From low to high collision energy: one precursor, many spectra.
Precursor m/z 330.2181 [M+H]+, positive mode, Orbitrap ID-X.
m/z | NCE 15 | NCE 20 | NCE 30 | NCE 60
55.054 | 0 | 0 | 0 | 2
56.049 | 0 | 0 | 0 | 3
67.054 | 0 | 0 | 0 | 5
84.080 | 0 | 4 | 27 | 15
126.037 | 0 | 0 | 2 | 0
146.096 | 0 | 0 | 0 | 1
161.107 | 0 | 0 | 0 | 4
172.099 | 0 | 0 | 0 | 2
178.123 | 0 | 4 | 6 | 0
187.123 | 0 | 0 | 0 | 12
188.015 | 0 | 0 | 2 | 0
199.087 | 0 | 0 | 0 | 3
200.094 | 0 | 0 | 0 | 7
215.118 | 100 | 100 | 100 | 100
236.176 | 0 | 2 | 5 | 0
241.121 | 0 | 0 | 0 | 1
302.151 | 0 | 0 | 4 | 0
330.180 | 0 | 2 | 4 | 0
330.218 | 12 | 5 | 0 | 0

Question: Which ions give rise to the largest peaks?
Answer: 215.118 C13H15N2O+, 187.123 C12H15N2+, 84.080 C5H10N+
Question: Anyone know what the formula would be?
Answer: C19H27N3O2
Question: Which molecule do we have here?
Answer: 6-(dimethylamino)-3-[(2,6-dimethyl-4-morpholinyl)methyl]-2-methyl-4-quinolinol
Question: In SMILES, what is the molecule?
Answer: N1(Cc2c(C)[nH]c3ccc(N(C)C)cc3c2=O)CC(C)OC(C)C1
